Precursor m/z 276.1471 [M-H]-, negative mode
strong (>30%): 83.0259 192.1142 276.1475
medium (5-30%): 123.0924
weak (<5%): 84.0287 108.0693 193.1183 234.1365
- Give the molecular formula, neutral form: C13H19N5O2
- Interpreted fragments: 192.1142 C10H14N3O-; 123.0924 C7H11N2-; 83.0259 C3H3N2O-
- Top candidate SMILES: Cc1nc(C(C)NC(=O)c2c[nH]nc2C(C)(C)C)no1
- MS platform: Bruker timsTOF Pro 2
- Which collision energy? 20/40/60 eV combined
- CCS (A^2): 174.4
